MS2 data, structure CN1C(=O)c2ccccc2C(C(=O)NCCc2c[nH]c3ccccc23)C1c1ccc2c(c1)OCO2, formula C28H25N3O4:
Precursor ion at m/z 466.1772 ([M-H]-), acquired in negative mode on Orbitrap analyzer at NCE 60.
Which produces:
{"ions": {"91.0180": 100.0,"158.0596": 97.6,"109.0284": 43.2,"41.9979": [32.0, "CNO-"],"195.0797": 25.4,"193.0641": 25.2,"223.0749": 10.8,"65.0025": 10.5,"160.0389": 7.8,"121.0284": 7.7,"250.0617": 7.7,"93.0336": 5.7}}
